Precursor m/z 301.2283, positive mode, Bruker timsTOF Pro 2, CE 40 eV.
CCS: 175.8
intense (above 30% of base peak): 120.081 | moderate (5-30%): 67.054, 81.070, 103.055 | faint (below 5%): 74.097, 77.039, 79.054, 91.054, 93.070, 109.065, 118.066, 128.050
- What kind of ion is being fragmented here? [M+H]+
- Formulas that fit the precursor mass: C16H29FN2O2 (-0.9 ppm), C19H28N2O (+2.9 ppm), C9H26F2N8O (+4.2 ppm); 8 CHNOPSFCl formulas within 10 ppm
- Formula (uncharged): C19H28N2O
- Can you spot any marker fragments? 91.054 = benzyl/tropylium
- Structure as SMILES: CCN(CC)C(CNC(=O)CC1C=CCC1)c1ccccc1
- Name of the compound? 2-(cyclopent-2-en-1-yl)-N-[2-(diethylamino)-2-phenylethyl]acetamide
